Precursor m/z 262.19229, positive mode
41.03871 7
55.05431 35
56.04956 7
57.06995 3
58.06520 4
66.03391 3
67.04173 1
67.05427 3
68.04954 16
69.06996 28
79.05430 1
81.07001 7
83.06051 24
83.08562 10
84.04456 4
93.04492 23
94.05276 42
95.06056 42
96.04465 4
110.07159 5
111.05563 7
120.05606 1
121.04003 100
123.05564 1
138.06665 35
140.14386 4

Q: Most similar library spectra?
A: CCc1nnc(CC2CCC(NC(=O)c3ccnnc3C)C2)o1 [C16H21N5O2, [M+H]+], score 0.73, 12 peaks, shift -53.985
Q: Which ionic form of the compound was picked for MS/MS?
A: [M+H]+
Q: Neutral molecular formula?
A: C15H23N3O
Q: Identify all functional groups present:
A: amide, pyrimidine
Q: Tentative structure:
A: CCC(NC(=O)Cc1cncnc1)C1CCCCC1
Q: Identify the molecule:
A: N-(1-cyclohexylpropyl)-2-(pyrimidin-5-yl)acetamide
Q: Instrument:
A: Orbitrap ID-X
Q: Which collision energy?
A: 60% (normalized)
